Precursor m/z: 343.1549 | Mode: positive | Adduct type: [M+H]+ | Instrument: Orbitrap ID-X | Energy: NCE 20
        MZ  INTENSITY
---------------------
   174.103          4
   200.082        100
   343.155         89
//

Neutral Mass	342.1481
Candidate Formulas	C21H26S2 (+0.1 ppm), C21H18N4O (-1.3 ppm), C10H20F6N4O2 (-4.2 ppm); 28 CHNOPSFCl formulas within 5 ppm
Formula	C21H18N4O
Smiles	CCc1c(C(=O)Nc2cccc3ccccc23)cnn1-c1ccccn1
Name	5-ethyl-N-(1-naphthyl)-1-(2-pyridinyl)-1H-pyrazole-4-carboxamide
